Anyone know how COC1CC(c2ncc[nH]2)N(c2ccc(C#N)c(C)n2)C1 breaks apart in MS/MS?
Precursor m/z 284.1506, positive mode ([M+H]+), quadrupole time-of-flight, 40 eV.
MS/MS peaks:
High [> 30 %]	117.046 [C7H5N2+], 158.071 [C9H8N3+], 184.087 [C11H10N3+]
Mid [5–30 %]	83.051 [C5H7O+], 90.033 [C6H4N+], 116.051, 119.062 [C7H7N2+], 143.063 [C9H7N2+], 146.072 [C8H8N3+], 180.114, 187.075 [C10H9N3O+], 190.098 [C10H12N3O+]
Ion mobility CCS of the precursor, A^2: 167.3
